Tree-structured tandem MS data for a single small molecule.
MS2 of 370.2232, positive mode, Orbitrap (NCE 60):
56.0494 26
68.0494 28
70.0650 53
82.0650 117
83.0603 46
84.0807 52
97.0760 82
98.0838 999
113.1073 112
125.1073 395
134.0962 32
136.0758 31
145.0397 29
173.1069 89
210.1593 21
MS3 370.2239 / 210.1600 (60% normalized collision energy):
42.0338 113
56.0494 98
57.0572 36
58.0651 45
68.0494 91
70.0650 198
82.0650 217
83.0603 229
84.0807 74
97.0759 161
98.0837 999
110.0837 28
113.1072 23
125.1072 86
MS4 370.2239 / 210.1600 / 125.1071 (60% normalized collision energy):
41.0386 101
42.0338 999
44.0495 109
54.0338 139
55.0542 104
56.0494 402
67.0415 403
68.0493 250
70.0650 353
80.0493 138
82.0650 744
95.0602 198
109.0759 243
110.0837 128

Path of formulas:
C20H28N5O2+, minus C9H8N2O gives C11H20N3O+, minus C4H7NO gives C7H13N2+
Question: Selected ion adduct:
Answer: [M+H]+
Question: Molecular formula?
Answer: C20H27N5O2
Question: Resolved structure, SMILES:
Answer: CC(C(=O)NC1CC1)N1CCN(CCc2nc(-c3ccccc3)no2)CC1
